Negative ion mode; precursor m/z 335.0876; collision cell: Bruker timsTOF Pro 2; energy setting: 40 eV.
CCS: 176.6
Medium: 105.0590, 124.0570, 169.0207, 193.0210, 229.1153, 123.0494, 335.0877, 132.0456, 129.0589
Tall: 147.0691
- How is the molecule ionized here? [M-H]-
- What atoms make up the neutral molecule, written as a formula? C16H17FN2O3S
- Fragment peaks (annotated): 147.0691 C9H9NO-, 132.0456 C8H6NO-, 129.0589 C9H7N-, 124.0570 C7H7FN-, 105.0590 C7H7N-
- Count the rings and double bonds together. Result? 9
- Proposed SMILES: CC(=O)Nc1cc(S(=O)(=O)Nc2ccc(C)c(F)c2)ccc1C
